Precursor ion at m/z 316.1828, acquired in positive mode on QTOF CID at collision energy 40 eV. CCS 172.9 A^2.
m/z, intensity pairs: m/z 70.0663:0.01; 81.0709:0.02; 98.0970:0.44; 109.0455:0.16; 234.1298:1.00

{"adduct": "[M+H]+", "formula": "C18H22FN3O", "smiles": "Cc1cnn(CC2CCCCN2C(=O)Cc2cccc(F)c2)c1"}
